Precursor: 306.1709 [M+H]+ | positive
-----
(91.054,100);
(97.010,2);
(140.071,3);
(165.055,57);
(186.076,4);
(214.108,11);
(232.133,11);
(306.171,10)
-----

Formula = C17H23NO4
Precursor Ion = C17H24NO4+
Fragments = 232.133 C14H18NO2+; 165.055 C9H9O3+; 91.054 C7H7+
Rdbe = 7
Class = Organic acids and derivatives > Carboxylic acids and derivatives
Smiles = CCOC(=O)C1CCC(C(=O)OCC)N1Cc1ccccc1
Instrument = Orbitrap ID-X
Collision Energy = NCE 30%
